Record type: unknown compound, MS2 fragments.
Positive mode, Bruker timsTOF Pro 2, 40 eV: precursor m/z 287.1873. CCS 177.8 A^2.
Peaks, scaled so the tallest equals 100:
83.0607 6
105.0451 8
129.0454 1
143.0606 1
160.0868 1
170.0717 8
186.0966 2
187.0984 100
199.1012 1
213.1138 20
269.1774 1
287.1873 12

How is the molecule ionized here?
[M+H]+
So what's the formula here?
C16H22N4O
Annotated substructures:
alcohol; aniline nitrogen; pyridine; pyrimidine
Propose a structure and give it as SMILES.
Cc1cc(NC(CO)CC(C)C)nc(-c2ccncc2)n1
Structure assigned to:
4-methyl-2-{[6-methyl-2-(pyridin-4-yl)pyrimidin-4-yl]amino}pentan-1-ol
